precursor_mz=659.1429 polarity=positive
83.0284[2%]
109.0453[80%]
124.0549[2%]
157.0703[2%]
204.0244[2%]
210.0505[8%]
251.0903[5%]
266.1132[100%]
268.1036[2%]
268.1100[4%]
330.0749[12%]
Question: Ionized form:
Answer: [2M+H]+
Question: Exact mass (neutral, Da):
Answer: 329.0668
Question: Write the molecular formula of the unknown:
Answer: C13H16FN3O2S2
Question: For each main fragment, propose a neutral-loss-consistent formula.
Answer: 109.0453 C7H6F+
Question: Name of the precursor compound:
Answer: N-(5-tert-butyl-1,3,4-thiadiazol-2-yl)-1-(3-fluorophenyl)methanesulfonamide
Question: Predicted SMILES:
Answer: CC(C)(C)c1nnc(NS(=O)(=O)Cc2cccc(F)c2)s1
Question: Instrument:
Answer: Bruker timsTOF Pro 2
Question: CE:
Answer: 60 eV
Question: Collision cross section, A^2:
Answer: 236.4
